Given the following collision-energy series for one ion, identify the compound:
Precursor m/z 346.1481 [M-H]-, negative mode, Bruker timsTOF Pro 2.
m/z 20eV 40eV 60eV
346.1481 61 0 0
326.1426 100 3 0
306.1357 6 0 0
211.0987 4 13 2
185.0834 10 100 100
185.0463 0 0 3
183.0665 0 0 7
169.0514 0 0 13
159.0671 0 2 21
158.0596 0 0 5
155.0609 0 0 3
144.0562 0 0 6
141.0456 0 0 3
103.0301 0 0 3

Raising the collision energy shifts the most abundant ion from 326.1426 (C17H17FN5O-) to 185.0834 (C10H9N4-).
{"formula": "C17H19F2N5O", "smiles": "C=CCC(F)(F)C(=O)N1CCN(c2cc(-c3cccnc3)[nH]n2)CC1"}
